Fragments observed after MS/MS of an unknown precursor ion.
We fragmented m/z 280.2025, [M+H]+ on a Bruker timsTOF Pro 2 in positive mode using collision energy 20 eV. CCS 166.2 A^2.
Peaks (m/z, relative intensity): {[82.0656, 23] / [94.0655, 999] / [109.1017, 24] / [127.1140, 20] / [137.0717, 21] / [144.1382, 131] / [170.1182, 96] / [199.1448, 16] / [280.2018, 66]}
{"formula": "C15H25N3O2", "smiles": "CC(C)C1OCCC1CNC(=O)NCc1ccn(C)c1", "name": "1-[(1-methyl-1H-pyrrol-3-yl)methyl]-3-{[(2R,3R)-2-(propan-2-yl)oxolan-3-yl]methyl}urea"}
